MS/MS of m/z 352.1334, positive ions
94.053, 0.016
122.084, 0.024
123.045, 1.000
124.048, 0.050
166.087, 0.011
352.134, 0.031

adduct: [M+H]+
candidate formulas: C16H21N3O4S (+2.4 ppm), C14H18FN7OS (-4.7 ppm), C8H17F4N7O4 (-4.8 ppm); 76 CHNOPSFCl formulas within 10 ppm
formula: C16H21N3O4S
name: 4-(3,5-dimethylfuran-2-carbonyl)-3-(1-ethyl-1H-pyrazol-4-yl)-1lambda6-thiomorpholine-1,1-dione
smiles: CCn1cc(C2CS(=O)(=O)CCN2C(=O)c2oc(C)cc2C)cn1
instrument: Bruker timsTOF Pro 2
collision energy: 40 eV
ccs: 184.6
